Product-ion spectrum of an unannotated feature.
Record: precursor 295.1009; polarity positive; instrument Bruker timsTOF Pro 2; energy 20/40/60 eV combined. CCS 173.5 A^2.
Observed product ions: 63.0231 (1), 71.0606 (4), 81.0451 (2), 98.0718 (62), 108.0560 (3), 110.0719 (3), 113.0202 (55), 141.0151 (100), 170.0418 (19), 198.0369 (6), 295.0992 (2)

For [M+H]+ the neutral molecule weighs 295.1009 - 1.0073 = 294.0936.
Mass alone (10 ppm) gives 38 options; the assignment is C13H12F2N4O2, error +2.7 ppm, RDBE 9.
With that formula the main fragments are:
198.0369 C9H6F2NO2+, loss of C4H7N3
170.0418 C8H6F2NO+, loss of C5H7N3O
141.0151 C7H3F2O+, loss of C6H10N4O
113.0202 C6H3F2+, loss of C7H10N4O2
108.0560 C5H6N3+, loss of C8H7F2NO2
98.0718 C4H8N3+, loss of C9H5F2NO2
These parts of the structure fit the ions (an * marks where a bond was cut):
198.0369 *C(=O)CNC(=O)c1cc(F)cc(F)c1
170.0418 *CNC(=O)c1cc(F)cc(F)c1
141.0151 *C(=O)c1cc(F)cc(F)c1
113.0202 *c1cc(F)cc(F)c1
The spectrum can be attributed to 2-[(3,5-difluorophenyl)formamido]-N-(1-methyl-1H-pyrazol-4-yl)acetamide, C13H12F2N4O2, Cn1cc(NC(=O)CNC(=O)c2cc(F)cc(F)c2)cn1.
Positional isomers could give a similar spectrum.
